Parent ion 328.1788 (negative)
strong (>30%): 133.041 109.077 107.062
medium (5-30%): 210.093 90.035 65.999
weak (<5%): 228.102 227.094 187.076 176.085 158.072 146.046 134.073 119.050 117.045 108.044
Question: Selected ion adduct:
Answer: [M-H]-
Question: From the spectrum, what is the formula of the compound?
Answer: C17H23N5O2
Question: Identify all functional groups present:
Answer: amide; urea; benzene ring; pyrazole
Question: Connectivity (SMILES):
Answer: Cc1nn(C)c(C)c1C(=O)Nc1cccc(NC(=O)NC(C)C)c1
Question: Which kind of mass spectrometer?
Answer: Bruker timsTOF Pro 2
Question: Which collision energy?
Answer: 60 eV
Question: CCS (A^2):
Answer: 184.3
